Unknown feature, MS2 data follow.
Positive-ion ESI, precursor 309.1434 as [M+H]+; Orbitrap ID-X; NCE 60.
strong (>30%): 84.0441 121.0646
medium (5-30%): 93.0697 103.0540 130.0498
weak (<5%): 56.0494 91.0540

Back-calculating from [M+H]+, 309.1434 - 1.0073 yields a neutral mass of 308.1361 Da.
A 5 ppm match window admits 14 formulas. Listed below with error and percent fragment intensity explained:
C9H21N6O4P -0.2 ppm, 97%
C13H22F2N2O2S -2.9 ppm, 97%
C15H20N2O5 -3.6 ppm, 100%
C13H19F3N2O3 +4.4 ppm, 97%
Top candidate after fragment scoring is C15H20N2O5 at -3.6 ppm with RDBE 7.
Major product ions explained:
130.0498 C5H8NO3+, loss of C10H13NO2
121.0646 C8H9O+, loss of C7H12N2O4
103.0540 C8H7+, loss of C7H14N2O5
93.0697 C7H9+, loss of C8H12N2O5
91.0540 C7H7+, loss of C8H14N2O5; benzyl/tropylium
84.0441 C4H6NO+, loss of C11H15NO4
56.0494 C3H6N+, loss of C12H15NO5
Assign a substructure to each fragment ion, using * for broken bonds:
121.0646 *CCc1ccc(O)cc1
103.0540 *CCc1ccc(*)cc1
93.0697 *Cc1ccc(*)cc1
91.0540 *Cc1ccc(*)cc1
So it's CC(=O)NC(CCC(=O)O)C(=O)NCCc1ccc(O)cc1, which fits C15H20N2O5.
Any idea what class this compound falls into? Phenols / 1-hydroxy-2-unsubstituted benzenoids
